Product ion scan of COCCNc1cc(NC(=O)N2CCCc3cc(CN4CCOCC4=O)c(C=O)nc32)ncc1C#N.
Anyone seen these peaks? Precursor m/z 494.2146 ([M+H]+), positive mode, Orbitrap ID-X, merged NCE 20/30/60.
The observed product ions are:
+++, over 30%: 175.0868 276.1348
++, 5 to 30%: 165.1023 219.0880 147.0917 187.0616 193.0975
+, up to 5%: 95.0127 138.0550 161.0459 86.0600 164.0706 494.2135
